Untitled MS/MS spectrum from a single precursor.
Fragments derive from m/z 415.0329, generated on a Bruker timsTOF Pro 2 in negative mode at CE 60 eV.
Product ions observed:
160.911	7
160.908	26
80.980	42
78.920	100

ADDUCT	[M-H]-
FORMULA	C16H21BrN2O4S
SMILES	CCOC(=O)C1CCN(C(=O)C(C)NC(=O)c2ccc(Br)s2)CC1
